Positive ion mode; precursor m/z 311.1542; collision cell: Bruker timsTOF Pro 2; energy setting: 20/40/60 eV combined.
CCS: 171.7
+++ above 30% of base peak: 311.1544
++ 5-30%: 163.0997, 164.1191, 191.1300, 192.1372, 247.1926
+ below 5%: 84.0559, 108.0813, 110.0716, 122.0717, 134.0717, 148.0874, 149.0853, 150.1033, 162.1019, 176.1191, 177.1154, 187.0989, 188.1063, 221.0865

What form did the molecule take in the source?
[M+H]+
Precursor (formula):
C14H23N4O2S+
What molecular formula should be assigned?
C14H22N4O2S
Can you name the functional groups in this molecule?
sulfonamide, pyrrolidine
Proposed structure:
Cc1n[nH]c(C2CN(S(=O)(=O)C3(C)CC3)CC2C2CC2)n1
